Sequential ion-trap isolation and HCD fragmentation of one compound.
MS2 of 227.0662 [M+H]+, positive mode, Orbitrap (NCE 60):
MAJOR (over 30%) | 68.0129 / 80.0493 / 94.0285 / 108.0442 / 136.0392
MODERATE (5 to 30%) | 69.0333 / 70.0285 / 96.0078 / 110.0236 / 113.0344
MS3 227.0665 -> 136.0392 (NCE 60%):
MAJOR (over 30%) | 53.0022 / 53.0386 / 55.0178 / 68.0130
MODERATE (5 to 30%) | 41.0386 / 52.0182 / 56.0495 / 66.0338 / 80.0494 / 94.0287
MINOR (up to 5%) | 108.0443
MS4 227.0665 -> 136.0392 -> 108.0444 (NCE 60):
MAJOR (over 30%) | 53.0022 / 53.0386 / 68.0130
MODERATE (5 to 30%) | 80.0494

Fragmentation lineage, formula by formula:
C9H11N2O5+ -(C2H5NO3)-> C7H6NO2+ -(CO)-> C6H6NO+
1. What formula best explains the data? C9H10N2O5
2. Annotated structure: O=c1ccn2c(n1)OC1C(O)C(CO)OC12
